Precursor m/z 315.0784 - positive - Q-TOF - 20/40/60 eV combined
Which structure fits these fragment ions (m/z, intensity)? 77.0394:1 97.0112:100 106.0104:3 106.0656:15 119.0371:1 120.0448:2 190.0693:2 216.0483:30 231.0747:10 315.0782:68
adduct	[M+H]+
neutral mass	314.0701
precursor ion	C14H14F3N2OS+
fragments	216.0483 C12H10NOS+; 106.0656 C7H8N+; 97.0112 C5H5S+
formula	C14H13F3N2OS
rdbe	8
groups	amide, aniline nitrogen, benzene ring, thiophene, trifluoromethyl
smiles	O=C(NCC(F)(F)F)c1ccc(NCc2cccs2)cc1
